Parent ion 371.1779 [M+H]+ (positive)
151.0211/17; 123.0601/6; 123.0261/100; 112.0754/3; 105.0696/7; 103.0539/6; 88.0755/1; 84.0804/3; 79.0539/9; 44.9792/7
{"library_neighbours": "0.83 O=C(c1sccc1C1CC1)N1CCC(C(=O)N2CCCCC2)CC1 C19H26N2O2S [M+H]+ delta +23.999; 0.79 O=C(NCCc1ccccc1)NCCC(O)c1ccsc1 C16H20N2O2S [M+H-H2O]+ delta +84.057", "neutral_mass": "370.1715", "formula": "C21H26N2O2S", "precursor_ion": "C21H27N2O2S+", "fragments": "151.0211 C8H7OS+; 123.0261 C7H7S+; 105.0696 C8H9+; 103.0539 C8H7+; 79.0539 C6H7+", "groups": "amide; tertiary amine; benzene ring; morpholine; thiophene", "smiles": "C1COCCN1C(CNC(=O)c1sccc1C1CC1)c1cccc(C)c1", "instrument": "Orbitrap ID-X", "collision_energy": "NCE 60%"}
